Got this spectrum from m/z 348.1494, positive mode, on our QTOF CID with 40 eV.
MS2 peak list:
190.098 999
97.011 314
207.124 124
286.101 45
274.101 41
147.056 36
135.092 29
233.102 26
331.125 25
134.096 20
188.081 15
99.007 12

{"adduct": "[M+H]+", "formula": "C16H21N5O2S", "smiles": "NC(=O)c1cc(C2CCCN(CC(=O)NCc3cccs3)C2)n[nH]1", "name": "3-[1-({[(thiophen-2-yl)methyl]carbamoyl}methyl)piperidin-3-yl]-1H-pyrazole-5-carboxamide"}
